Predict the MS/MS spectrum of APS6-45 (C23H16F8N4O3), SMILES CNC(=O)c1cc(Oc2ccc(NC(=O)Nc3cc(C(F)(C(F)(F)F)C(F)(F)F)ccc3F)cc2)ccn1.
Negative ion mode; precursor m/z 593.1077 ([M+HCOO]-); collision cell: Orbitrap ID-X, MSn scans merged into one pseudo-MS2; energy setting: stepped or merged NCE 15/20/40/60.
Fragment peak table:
peak_mz|height
278.021|1.00
547.100|0.32
258.015|0.30
238.009|0.27
197.997|0.23
218.003|0.20
68.996|0.08
168.006|0.04
527.094|0.03
140.996|0.03
50.003|0.03
148.000|0.02
186.999|0.02
